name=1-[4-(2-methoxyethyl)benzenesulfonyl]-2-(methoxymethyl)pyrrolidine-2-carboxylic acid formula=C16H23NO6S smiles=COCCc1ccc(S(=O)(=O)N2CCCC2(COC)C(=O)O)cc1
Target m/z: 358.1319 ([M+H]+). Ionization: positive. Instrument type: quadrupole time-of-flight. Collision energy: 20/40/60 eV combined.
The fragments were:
#M/Z,Abundance %,label
77.0389,21,C6H5+
82.0652,16,C5H8N+
103.0545,39,C8H7+
105.0701,10,C8H9+
112.0760,19,C6H10NO+
113.0836,11,C6H11NO+
114.0918,50,C6H12NO+
135.0809,43,C9H11O+
312.1278,100,C15H22NO4S+
Ion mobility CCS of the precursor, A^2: 174.7
